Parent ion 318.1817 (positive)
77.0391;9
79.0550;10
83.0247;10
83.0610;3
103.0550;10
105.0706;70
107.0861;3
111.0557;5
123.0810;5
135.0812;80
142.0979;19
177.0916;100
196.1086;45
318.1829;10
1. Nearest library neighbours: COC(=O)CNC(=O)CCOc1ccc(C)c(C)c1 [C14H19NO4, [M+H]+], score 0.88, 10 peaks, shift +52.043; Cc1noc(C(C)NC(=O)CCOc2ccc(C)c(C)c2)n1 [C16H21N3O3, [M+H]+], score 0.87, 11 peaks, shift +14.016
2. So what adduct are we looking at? [M+H]+
3. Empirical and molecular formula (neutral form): C17H23N3O3
4. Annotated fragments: 196.1086 C9H14N3O2+, 177.0916 C11H13O2+, 142.0979 C6H12N3O+, 135.0812 C9H11O+, 105.0706 C8H9+, 103.0550 C8H7+, 83.0247 C3H3N2O+, 79.0550 C6H7+
5. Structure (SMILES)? Cc1ccc(C)c(OCCC(=O)N(C)C(C)c2nc(C)no2)c1
6. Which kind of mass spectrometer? Bruker timsTOF Pro 2
7. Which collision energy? stepped 20/40/60 eV
8. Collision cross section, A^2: 182.2
